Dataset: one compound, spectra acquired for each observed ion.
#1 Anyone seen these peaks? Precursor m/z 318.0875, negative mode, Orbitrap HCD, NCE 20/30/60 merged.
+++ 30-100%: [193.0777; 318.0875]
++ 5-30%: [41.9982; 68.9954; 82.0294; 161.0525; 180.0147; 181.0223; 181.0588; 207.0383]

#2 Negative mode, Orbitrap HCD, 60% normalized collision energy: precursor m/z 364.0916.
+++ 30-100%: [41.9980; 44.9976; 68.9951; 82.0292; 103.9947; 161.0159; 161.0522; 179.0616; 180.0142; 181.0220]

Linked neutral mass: 319.0948 from 318.0875 as [M-H]-, 319.0934 from 364.0916 as [M+HCOO]-
1. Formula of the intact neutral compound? C13H13F4N3O2
2. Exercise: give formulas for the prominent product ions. from the [M-H]- precursor, 207.0383 C7H6F3N2O2-; 180.0147 C5H3F3N2O2-; 82.0294 C4H4NO-; 68.9954 CF3-; 41.9982 CNO-
3. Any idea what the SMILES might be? c1cc(F)ccc1N1CCN(CC(=O)NCC(F)(F)F)C1=O
